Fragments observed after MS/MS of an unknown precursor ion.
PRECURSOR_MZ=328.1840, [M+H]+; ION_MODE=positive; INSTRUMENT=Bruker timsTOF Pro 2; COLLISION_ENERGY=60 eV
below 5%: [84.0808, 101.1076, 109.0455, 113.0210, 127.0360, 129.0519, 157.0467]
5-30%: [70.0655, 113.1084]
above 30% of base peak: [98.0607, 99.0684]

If [M+H]+ is correct, the neutral compound is 328.1840 - 1.0073 = 327.1767 Da.
29 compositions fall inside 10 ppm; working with C16H23F2N3O2 (+2.7 ppm; RDBE 6).
Product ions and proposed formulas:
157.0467 C8H7F2O+, loss of C8H17N3O
127.0360 C7H5F2+, loss of C9H19N3O2
113.1084 C6H13N2+, loss of C10H11F2NO2
99.0684 C5H9NO+, loss of C11H15F2N2O
98.0607 C5H8NO+, loss of C11H16F2N2O
70.0655 C4H8N+, loss of C12H16F2N2O2
Fragments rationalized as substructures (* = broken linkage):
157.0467 *C(C)Oc1ccc(F)c(F)c1
113.1084 *CN1CCN(C)CC1
99.0684 *CCNC(=O)C(*)C
98.0607 *CCNC(=O)C(*)C
With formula C16H23F2N3O2, the structure that explains the spectrum is CC(Oc1ccc(F)c(F)c1)C(=O)NCCN1CCN(C)CC1.
